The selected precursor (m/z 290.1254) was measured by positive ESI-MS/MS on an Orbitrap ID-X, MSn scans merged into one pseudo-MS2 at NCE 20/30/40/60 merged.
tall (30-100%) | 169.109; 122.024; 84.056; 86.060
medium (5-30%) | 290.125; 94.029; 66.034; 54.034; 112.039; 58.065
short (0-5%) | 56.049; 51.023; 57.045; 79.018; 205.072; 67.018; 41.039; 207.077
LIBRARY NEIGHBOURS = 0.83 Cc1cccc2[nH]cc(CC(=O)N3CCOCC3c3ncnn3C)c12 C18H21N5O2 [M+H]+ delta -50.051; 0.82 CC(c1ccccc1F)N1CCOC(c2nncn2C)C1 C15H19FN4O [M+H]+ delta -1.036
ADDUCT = [M+H]+
FORMULA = C13H15N5O3
FRAGMENTS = 169.109 C7H13N4O+; 122.024 C6H4NO2+; 94.029 C5H4NO+; 86.060 C4H8NO+; 84.056 C3H6N3+
RDBE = 9
SMILES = Cn1ncnc1C1COCCN1C(=O)c1ccc(=O)[nH]c1
